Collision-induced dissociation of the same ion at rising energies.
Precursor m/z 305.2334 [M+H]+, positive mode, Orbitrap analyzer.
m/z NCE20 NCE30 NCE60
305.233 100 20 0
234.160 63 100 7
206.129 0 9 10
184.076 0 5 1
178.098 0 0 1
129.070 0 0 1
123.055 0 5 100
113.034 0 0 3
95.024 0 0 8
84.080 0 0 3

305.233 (C17H29N4O+) rules the low-energy spectrum, and 123.055 (C6H7N2O+) rules the high-energy one.
fragments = 234.160 C13H20N3O+; 206.129 C11H16N3O+; 123.055 C6H7N2O+
formula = C17H28N4O
smiles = C1CCC(CCN2CCCC2)N(C(=O)c2ccnn2CC)C1
name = 1-(1-ETHYL-1H-PYRAZOLE-5-CARBONYL)-2-[2-(PYRROLIDIN-1-YL)ETHYL]PIPERIDINE
